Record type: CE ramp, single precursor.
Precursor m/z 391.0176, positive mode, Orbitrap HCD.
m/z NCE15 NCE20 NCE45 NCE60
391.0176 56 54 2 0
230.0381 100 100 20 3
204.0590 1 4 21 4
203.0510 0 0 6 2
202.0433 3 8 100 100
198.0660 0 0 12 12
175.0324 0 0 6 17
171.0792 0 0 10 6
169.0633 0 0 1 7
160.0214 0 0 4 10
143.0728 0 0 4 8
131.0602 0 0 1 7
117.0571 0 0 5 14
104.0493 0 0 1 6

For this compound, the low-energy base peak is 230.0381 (C11H8N3OS+) and the high-energy base peak is 202.0433 (C10H8N3S+).
Q: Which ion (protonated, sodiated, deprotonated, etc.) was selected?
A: [M+H]+
Q: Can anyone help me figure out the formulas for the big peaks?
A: 230.0381 C11H8N3OS+, 204.0590 C10H10N3S+, 202.0433 C10H8N3S+
Q: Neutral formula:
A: C17H12Cl2N4OS
Q: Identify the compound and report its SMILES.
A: O=C(CSc1ccc(-c2cccnc2)nn1)Nc1cc(Cl)ccc1Cl
